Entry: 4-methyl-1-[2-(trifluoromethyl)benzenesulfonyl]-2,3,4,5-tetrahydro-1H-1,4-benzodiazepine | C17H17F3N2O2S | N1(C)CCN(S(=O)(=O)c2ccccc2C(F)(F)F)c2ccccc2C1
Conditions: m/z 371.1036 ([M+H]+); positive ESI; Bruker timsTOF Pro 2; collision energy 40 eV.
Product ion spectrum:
91.054 | 4%; 117.058 | 45%; 118.065 | 100%; 120.081 | 5%; 130.066 | 34%; 132.081 | 5%; 133.078 | 6%; 134.084 | 8%; 146.097 | 5%; 147.092 | 24%; 161.108 | 14%
Ion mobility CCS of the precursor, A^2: 171.1
